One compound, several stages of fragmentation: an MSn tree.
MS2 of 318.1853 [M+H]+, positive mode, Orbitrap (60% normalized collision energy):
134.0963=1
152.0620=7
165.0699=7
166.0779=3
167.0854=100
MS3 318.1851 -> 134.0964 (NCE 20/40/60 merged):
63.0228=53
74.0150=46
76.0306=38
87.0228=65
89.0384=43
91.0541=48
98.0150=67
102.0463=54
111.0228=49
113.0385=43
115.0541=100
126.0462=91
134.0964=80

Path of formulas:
C22H24NO+ -(C13H12O)-> C9H12N+
Q: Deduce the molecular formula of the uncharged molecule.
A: C22H23NO
Q: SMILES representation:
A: CC(NCc1ccc(-c2ccccc2)cc1)C(O)c1ccccc1
